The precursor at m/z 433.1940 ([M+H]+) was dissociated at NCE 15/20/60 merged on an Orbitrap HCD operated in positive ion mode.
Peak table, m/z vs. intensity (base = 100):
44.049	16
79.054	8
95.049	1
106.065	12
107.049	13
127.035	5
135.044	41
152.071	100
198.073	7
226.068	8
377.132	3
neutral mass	432.1861
formula	C23H26F2N2O4
fragments	152.071 C8H10NO2+, 135.044 C8H7O2+, 107.049 C7H7O+, 106.065 C7H8N+, 44.049 C2H6N+
class	Organic acids and derivatives > Carboxylic acids and derivatives > Amino acids, peptides, and analogues
name	dapt
smiles	CC(NC(=O)Cc1cc(F)cc(F)c1)C(=O)NC(C(=O)OC(C)(C)C)c1ccccc1
